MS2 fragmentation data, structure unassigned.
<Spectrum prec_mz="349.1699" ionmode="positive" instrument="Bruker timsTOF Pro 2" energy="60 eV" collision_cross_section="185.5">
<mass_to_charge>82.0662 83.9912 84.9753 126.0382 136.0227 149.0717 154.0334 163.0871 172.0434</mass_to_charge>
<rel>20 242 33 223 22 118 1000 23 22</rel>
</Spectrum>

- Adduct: [M+H]+
- Neutral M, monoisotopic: 348.1620
- Which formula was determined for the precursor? C17H25N4O2S+
- Fragment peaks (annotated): 154.0334 C7H8NOS+, 149.0717 C8H9N2O+, 126.0382 C6H8NS+, 83.9912 C3H2NS+
- How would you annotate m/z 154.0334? C7H8NOS+
- Which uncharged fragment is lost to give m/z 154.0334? C10H17N3O
- Give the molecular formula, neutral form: C17H24N4O2S
- RDBE: 8
- Groups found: amide, methoxy, pyrrolidine, pyrazole, thiazole
- Identify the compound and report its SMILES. COc1c(C2CCCN2C(=O)c2csc(C(C)C)n2)c(C)nn1C
